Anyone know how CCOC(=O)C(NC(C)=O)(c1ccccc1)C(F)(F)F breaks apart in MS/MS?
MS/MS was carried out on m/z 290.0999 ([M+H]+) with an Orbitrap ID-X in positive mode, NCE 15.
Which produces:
(248.0894,100) / (174.0526,26) / (231.0629,11) / (221.0804,8) / (203.0316,4) / (244.0582,3).
